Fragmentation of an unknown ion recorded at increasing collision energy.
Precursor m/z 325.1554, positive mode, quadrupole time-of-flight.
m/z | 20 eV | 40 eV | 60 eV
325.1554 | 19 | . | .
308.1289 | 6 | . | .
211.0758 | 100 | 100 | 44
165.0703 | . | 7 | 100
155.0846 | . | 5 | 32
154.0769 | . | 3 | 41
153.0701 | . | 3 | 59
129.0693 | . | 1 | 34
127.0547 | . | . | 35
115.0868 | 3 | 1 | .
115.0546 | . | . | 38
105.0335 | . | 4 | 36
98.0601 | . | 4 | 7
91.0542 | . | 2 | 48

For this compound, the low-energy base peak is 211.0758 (C14H11O2+) and the high-energy base peak is 165.0703 (C13H9+).
ADDUCT	[M+H]+
FRAGMENTS	211.0758 C14H11O2+; 165.0703 C13H9+; 155.0846 C12H11+; 154.0769 C12H10+; 153.0701 C12H9+; 105.0335 C7H5O+; 91.0542 C7H7+
FORMULA	C19H20N2O3
SMILES	O=C1CCC(NC(=O)c2cc(Cc3ccccc3)ccc2O)CN1
